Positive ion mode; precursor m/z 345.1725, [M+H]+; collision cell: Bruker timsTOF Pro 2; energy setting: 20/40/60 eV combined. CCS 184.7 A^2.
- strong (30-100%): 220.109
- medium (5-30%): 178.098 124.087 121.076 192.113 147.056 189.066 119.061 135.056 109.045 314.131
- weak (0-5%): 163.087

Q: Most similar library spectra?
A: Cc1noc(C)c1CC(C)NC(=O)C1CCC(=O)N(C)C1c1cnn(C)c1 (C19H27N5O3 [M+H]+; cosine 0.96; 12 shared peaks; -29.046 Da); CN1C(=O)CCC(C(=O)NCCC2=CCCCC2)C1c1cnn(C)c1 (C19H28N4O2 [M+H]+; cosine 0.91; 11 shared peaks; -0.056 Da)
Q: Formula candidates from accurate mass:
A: C20H25ClN2O (-0.9 ppm), C18H21FN4O2 (+1.1 ppm), C16H20F4N4 (+8.2 ppm); 52 CHNOPSFCl formulas within 10 ppm
Q: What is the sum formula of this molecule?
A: C18H21FN4O2
Q: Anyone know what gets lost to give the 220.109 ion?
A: C7H8FN
Q: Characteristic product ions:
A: 109.045 = fluorobenzyl
Q: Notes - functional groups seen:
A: amide; lactam; benzene ring; pyrazole; aryl fluoride
Q: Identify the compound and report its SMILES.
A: CN1C(=O)CCC(C(=O)NCc2cccc(F)c2)C1c1cnn(C)c1
